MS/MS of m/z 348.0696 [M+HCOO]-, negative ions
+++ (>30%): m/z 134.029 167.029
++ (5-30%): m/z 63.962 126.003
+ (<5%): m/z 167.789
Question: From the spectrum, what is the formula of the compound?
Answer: C11H17N3O3S2
Question: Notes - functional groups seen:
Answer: sulfone, urea, thiazole
Question: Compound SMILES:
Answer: Cc1nc(CCNC(=O)N2CCS(=O)(=O)CC2)cs1
Question: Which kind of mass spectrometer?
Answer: Bruker timsTOF Pro 2
Question: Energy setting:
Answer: 40 eV
Question: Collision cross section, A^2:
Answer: 175.2
